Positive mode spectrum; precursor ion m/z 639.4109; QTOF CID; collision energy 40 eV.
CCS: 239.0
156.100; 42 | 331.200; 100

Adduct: [2M+Na]+
Formula: C17H28N2O3
Rdbe: 5
Name: 3-(1-hydroxypropan-2-yl)-3-(2-hydroxypropyl)-1-[(2,4,6-trimethylphenyl)methyl]urea
Smiles: Cc1cc(C)c(CNC(=O)N(CC(C)O)C(C)CO)c(C)c1
